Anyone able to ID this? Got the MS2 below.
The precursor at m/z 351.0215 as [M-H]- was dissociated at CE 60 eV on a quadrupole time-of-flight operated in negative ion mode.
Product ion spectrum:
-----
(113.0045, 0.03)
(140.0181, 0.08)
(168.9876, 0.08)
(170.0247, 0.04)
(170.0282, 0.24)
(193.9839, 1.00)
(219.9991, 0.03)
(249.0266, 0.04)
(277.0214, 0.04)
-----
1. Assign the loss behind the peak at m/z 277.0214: C2H2O3
2. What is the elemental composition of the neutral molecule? C15H13ClN2O4S
3. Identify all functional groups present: carboxylic acid; amide; benzene ring; morpholine; thiazole; aryl chloride
4. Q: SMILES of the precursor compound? O=C(O)C1COCCN1C(=O)c1csc(-c2cccc(Cl)c2)n1
